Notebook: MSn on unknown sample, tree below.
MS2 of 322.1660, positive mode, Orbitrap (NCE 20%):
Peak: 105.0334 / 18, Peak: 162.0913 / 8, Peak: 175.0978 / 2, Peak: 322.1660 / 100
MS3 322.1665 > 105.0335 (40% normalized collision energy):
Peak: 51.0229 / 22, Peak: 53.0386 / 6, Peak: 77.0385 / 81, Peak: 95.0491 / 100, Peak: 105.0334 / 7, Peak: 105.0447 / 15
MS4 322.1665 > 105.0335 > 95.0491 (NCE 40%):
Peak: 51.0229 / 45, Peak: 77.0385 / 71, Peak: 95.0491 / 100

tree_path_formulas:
C18H20N5O+ -(C11H15N5)-> C7H5O+
adduct: [M+H]+
formula: C18H19N5O
smiles: C1CN(C(=O)c2ccccc2)CCCN1c1ncnc2[nH]ccc12
